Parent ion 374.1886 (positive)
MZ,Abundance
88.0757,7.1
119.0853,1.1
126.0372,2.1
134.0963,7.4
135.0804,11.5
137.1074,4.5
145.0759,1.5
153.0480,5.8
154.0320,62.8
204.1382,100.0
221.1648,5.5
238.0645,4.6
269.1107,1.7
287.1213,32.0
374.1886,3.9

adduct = [M+H]+
neutral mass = 373.1824
formula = C20H27N3O2S
precursor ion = C20H28N3O2S+
neutral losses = C4H9NO (morpholine) to 287.1213
smiles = CCc1csc(CC(=O)NC(CN2CCOCC2)c2ccc(C)cc2)n1
instrument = Orbitrap ID-X
collision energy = 30% (normalized)
